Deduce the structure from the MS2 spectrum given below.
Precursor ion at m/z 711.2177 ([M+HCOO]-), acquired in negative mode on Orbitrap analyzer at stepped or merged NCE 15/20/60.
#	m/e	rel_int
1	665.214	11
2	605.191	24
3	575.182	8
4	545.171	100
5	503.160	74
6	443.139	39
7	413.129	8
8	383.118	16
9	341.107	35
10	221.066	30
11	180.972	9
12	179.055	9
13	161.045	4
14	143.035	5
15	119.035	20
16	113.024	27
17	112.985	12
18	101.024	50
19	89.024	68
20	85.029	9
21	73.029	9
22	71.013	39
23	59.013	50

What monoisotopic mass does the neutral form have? 666.2219
Can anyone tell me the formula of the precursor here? C25H43O23-
Assign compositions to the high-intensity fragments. 545.171 C20H33O17-; 503.160 C18H31O16-; 443.139 C16H27O14-; 341.107 C12H21O11-; 101.024 C4H5O3-; 89.024 C3H5O3-; 71.013 C3H3O2-; 59.013 C2H3O2-
Interpret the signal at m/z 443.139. C16H27O14-
Determine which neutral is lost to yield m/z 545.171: C5H10O6
Motif-indicating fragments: 113.024 = hexuronic-acid or hexose ring fragment; 59.013 = acetate or sugar cross-ring ion
Top-ranked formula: C24H42O21
Number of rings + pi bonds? 4
Compound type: Organic oxygen compounds > Organooxygen compounds > Carbohydrates and carbohydrate conjugates
Metabolite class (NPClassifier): Carbohydrates / Saccharides
Which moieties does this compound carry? alcohol; glycoside
Identify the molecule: Isomaltotetraose
Any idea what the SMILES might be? OCC1OC(OCC2OC(OCC3OC(OCC4OC(O)C(O)C(O)C4O)C(O)C(O)C3O)C(O)C(O)C2O)C(O)C(O)C1O
Found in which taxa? Lentinula edodes
